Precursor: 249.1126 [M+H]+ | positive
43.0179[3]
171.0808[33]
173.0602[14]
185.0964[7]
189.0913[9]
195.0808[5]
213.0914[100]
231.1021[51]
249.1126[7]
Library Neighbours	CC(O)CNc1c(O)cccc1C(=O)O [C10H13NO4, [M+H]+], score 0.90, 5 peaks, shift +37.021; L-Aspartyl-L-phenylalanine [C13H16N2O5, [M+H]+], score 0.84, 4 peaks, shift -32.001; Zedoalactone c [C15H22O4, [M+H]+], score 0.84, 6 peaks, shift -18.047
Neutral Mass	248.1049
Formula	C14H16O4
Neutral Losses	H2O (water) to 231.1021; H4O2 (two waters) to 213.0914
Smiles	C(C)(=O)CCCC1Cc2cccc(O)c2C(=O)O1
Name	3-(4-Oxopentyl)-8-hydroxy-3,4-dihydro-1H-2-benzopyran-1-one
Instrument	Orbitrap ID-X
Collision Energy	NCE 15
